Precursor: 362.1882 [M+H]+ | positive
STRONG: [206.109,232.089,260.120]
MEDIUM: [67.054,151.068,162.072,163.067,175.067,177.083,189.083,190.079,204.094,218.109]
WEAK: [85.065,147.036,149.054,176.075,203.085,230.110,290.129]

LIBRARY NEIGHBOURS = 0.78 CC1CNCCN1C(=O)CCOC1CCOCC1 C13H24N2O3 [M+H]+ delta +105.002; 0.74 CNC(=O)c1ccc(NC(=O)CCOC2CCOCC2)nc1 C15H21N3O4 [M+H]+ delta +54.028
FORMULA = C19H24FN3O3
PRECURSOR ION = C19H25FN3O3+
SMILES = N#Cc1c(F)cccc1N1CCN(C(=O)CCOC2CCOCC2)CC1
INSTRUMENT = Bruker timsTOF Pro 2
COLLISION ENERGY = 40 eV
CCS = 189.1
